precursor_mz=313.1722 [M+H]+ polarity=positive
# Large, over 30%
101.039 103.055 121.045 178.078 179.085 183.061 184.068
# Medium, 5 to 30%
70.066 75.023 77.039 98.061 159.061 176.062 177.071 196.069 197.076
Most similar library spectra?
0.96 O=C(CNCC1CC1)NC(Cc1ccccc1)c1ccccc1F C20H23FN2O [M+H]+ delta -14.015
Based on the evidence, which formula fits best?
C19H21FN2O
Suggested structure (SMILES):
O=C(NC(Cc1ccccc1)c1ccccc1F)C1CCNC1
MS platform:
Bruker timsTOF Pro 2
Energy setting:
60 eV
Collision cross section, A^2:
177.1
